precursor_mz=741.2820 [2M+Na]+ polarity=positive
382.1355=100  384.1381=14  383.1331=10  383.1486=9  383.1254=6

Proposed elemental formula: C19H22FN3OS
Instrument: Bruker timsTOF Pro 2
Collision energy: 20 eV
CCS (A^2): 259.5
